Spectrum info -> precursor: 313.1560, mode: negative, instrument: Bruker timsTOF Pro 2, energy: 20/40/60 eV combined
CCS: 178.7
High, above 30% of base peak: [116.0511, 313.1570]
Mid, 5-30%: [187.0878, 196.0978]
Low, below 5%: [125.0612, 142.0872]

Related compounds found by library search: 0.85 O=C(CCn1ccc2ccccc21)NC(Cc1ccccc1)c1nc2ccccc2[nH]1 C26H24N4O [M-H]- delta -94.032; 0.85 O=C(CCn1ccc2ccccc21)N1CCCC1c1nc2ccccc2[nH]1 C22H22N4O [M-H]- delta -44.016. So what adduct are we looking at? [M-H]-. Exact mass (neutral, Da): 314.1630. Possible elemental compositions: C9H24FN6O3P (+0.4 ppm), C18H22N2O3 (+0.7 ppm), C16H24F2N2S (+1.4 ppm); 37 CHNOPSFCl formulas within 10 ppm. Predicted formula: C18H22N2O3. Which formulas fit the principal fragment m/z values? 196.0978 C10H14NO3-; 187.0878 C11H11N2O-; 125.0612 C7H9O2-; 116.0511 C8H6N-. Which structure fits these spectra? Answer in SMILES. O=C(CCn1ccc2ccccc21)NC1CCC(C(=O)O)CC1.
